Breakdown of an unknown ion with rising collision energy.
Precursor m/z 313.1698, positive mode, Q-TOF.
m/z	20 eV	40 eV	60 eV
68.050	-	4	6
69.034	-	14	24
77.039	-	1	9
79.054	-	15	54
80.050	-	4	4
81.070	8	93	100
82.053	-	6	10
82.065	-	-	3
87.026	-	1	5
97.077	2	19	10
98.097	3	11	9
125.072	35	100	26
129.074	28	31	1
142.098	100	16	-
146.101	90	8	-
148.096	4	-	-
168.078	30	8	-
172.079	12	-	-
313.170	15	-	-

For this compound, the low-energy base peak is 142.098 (C6H12N3O+) and the high-energy base peak is 81.070 (C6H9+).
In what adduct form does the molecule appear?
[M+H]+
What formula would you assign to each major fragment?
172.079 C8H14NOS+, 168.078 C7H10N3O2+, 146.101 C7H16NS+, 142.098 C6H12N3O+, 129.074 C7H13S+, 125.072 C6H9N2O+, 98.097 C6H12N+, 97.077 C5H9N2+
Proposed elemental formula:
C14H24N4O2S
Candidate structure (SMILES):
CSC1CCCCC1NC(=O)NCCCc1nc(C)no1
